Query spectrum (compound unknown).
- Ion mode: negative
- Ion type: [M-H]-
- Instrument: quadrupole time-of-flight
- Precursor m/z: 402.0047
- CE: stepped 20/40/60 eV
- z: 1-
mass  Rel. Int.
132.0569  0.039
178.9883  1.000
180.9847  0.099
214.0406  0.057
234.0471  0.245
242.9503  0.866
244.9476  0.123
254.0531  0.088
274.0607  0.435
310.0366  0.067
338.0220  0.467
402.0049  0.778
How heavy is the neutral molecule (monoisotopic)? 403.0118. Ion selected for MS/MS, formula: C14H8ClF3N5O2S-. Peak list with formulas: 242.9503 C7H3ClF3O2S-, 178.9883 C7H3ClF3-. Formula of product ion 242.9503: C7H3ClF3O2S-. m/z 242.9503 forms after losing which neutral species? C7H5N5. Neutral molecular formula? C14H9ClF3N5O2S. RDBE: 11. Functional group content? aniline nitrogen, sulfonamide, benzene ring, trifluoromethyl, aryl chloride. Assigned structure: O=S(=O)(Nc1ccccc1-n1cnnn1)c1cc(C(F)(F)F)ccc1Cl.
